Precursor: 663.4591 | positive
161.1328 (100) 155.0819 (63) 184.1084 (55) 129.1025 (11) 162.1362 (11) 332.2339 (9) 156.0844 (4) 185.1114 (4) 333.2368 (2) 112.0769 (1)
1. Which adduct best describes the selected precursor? [2M+H]+
2. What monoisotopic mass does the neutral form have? 331.2260
3. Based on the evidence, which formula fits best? C19H29N3O2
4. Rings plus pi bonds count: 7
5. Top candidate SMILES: Cc1c(C)c(C)c(CNC(=O)NC2CCC(=O)N(C)C2)c(C)c1C
6. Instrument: Bruker timsTOF Pro 2
7. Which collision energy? 40 eV
8. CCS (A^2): 251.6
